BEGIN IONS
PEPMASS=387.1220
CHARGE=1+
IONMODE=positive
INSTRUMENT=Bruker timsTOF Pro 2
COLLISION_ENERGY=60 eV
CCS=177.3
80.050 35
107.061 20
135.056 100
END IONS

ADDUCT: [M+H]+
NEUTRAL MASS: 386.1137
FORMULA: C15H17F3N6OS
RDBE: 9
SMILES: CNc1ccc(C(=O)N2CCCN(c3nnc(C(F)(F)F)s3)CC2)cn1
